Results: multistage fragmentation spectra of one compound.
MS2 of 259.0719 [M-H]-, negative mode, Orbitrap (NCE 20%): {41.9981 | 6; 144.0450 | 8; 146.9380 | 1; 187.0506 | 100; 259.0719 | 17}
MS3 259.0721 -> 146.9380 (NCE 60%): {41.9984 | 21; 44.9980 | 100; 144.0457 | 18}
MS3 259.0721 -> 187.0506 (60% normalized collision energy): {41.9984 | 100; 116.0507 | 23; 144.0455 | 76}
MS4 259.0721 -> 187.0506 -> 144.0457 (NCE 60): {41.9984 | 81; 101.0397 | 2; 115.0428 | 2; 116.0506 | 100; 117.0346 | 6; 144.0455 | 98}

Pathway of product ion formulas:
C13H11N2O4- -(C3H4O2)-> C10H7N2O2- -(CHNO)-> C9H6NO-
formula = C13H12N2O4
smiles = O=C(O)CCNC(=O)c1cc2ccccc2c(=O)[nH]1
name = 3-[(1-oxo-1,2-dihydroisoquinolin-3-yl)formamido]propanoic acid
